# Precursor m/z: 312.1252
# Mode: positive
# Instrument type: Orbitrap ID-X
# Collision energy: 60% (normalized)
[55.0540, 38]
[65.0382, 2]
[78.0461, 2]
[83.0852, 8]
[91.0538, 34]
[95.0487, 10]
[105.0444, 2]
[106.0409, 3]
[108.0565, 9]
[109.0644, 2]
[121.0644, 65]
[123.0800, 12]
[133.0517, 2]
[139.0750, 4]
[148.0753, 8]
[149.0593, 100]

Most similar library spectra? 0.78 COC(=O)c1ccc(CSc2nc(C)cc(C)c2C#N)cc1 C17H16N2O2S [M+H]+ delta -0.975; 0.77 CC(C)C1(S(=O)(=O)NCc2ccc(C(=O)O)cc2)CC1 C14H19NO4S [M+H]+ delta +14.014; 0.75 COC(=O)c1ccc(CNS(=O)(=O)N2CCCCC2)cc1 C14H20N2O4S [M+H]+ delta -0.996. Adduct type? [M+H]+. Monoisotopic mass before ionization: 311.1191. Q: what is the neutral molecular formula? C15H21NO4S. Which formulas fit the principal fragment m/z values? 149.0593 C9H9O2+; 148.0753 C9H10NO+; 123.0800 C8H11O+; 121.0644 C8H9O+; 108.0565 C7H8O+; 91.0538 C7H7+; 83.0852 C6H11+; 55.0540 C4H7+. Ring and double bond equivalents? 6. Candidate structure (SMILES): COc1ccc(C(=O)NS(=O)(=O)C2CCCCC2)c(C)c1.
